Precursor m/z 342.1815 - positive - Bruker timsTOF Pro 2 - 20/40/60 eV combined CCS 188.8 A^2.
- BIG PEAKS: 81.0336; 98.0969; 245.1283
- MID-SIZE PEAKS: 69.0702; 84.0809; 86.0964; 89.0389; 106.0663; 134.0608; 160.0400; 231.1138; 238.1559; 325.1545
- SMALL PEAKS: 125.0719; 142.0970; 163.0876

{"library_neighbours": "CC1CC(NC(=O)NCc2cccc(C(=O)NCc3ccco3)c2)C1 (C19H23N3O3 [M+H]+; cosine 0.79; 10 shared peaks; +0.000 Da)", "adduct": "[M+H]+", "candidate_formulas": "C19H23N3O3 (+0.8 ppm), C9H24FN9O2S (-4.5 ppm), C9H21F6N7 (-6.0 ppm), C14H21F2N7O (-9.8 ppm); 42 CHNOPSFCl formulas within 10 ppm", "formula": "C19H23N3O3", "fragments": "325.1545 C19H21N2O3+, 245.1283 C14H17N2O2+, 160.0400 C9H6NO2+, 134.0608 C8H8NO+, 106.0663 C7H8N+, 86.0964 C5H12N+, 81.0336 C5H5O+, 69.0702 C5H9+", "smiles": "C1(CNC(=O)NCc2cccc(C(=O)NCc3ccco3)c2)CCC1"}
